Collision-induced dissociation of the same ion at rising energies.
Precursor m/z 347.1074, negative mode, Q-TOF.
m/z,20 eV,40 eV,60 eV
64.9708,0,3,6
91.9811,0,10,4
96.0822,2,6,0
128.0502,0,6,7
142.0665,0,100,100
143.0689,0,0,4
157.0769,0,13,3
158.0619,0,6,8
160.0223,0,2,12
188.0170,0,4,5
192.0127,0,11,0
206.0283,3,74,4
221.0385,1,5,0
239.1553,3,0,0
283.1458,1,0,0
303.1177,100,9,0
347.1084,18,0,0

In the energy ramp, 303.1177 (C16H19N2O2S-) starts as the base peak and 142.0665 (C10H8N-) ends as it.
- which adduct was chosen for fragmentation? [M-H]-
- Determine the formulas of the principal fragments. 303.1177 C16H19N2O2S-; 206.0283 C10H8NO2S-; 192.0127 C9H6NO2S-; 160.0223 C9H6NS-; 142.0665 C10H8N-
- Which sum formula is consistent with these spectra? C17H20N2O4S
- Deduced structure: CCC1C(C(=O)O)CCN1S(=O)(=O)c1c(C)ccc2cccnc12
